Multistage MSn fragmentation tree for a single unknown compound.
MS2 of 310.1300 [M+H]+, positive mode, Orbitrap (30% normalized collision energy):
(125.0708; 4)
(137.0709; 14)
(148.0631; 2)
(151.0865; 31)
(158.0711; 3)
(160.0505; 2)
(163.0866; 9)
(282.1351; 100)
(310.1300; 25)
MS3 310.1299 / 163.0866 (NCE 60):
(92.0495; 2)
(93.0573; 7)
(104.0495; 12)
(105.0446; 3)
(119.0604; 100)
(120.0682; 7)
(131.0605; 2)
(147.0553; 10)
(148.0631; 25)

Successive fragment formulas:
C16H16N5O2+, minus C7H5N3O gives C9H11N2O+
{"formula": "C16H15N5O2", "name": "6-[4-(2-Methoxypyridin-4-yl)-3-oxopiperazin-1-yl]pyridine-3-carbonitrile", "smiles": "COc1cc(N2CCN(c3ccc(C#N)cn3)CC2=O)ccn1"}
